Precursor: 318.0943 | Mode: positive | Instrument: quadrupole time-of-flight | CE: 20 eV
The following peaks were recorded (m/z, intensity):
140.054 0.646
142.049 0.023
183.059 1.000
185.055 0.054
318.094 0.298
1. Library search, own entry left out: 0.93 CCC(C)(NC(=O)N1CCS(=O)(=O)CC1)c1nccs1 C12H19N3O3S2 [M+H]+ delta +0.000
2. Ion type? [M+H]+
3. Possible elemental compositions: C10H13F2N7OS (0.0 ppm), C12H19N3O3S2 (+0.8 ppm), C12H17ClFN5S (-2.2 ppm), C9H12FN7O5 (-4.3 ppm); 58 CHNOPSFCl formulas within 10 ppm
4. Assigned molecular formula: C12H19N3O3S2
5. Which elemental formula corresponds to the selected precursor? C12H20N3O3S2+
6. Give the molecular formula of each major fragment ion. 183.059 C8H11N2OS+, 140.054 C7H10NS+
7. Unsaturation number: 5
8. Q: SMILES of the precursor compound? c1(C(CC)NC(=O)N2CCS(=O)(=O)CC2)nc(C)cs1
